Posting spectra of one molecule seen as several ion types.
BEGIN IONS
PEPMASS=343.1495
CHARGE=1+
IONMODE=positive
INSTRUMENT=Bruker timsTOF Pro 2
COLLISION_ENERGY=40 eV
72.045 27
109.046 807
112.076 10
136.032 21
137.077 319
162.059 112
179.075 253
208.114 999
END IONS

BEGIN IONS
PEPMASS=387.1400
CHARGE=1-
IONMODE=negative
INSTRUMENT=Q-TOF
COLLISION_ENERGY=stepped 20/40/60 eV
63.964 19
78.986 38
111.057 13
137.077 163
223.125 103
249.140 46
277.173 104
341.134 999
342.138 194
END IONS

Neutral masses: 342.1422 from 343.1495 as [M+H]+; 342.1418 from 387.1400 as [M+HCOO]-.
- Give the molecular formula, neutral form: C16H23FN2O3S
- Fragment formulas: from the [M+HCOO]- precursor, 341.134 C16H22FN2O3S-; 277.173 C16H22FN2O-; 223.125 C12H16FN2O-; 137.077 C9H10F-; 78.986 CH3O2S-
- Structure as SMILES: CCC(C(=O)NCCN1CCS(=O)(=O)CC1)c1ccc(F)cc1
